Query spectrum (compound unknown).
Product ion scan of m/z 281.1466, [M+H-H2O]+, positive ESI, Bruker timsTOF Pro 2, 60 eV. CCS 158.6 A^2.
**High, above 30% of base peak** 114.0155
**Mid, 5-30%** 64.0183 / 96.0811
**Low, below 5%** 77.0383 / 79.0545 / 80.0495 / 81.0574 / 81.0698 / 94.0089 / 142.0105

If [M+H-H2O]+ is correct, the neutral compound is 281.1466 + 17.0033 = 298.1499 Da.
Considering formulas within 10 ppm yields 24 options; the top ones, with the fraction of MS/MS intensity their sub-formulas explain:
C10H18N8O3 -1.0 ppm, 97%
C15H20F2N2O2 +2.0 ppm, 100%
C8H17F3N8O +7.2 ppm, 96%
Fragment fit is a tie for C15H20F2N2O2 and C10H18N8O3. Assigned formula C15H20F2N2O2 (+2.0 ppm, RDBE 6).
The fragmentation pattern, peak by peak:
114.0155 C5H2F2N+, loss of C10H17NO
96.0811 C6H10N+, loss of C9H9F2NO
94.0089 C5HFN+, loss of C10H18FNO
81.0574 C5H7N+, loss of C10H12F2NO
79.0545 C6H7+, loss of C9H12F2N2O
64.0183 C4H2N+, loss of C11H17F2NO
Portions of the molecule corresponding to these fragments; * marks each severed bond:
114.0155 *c1ncc(F)cc1F
Verdict: [1-(3,5-difluoropyridine-2-carbonyl)-2-(2-methylpropyl)pyrrolidin-2-yl]methanol, formula C15H20F2N2O2, SMILES CC(C)CC1(CO)CCCN1C(=O)c1ncc(F)cc1F.
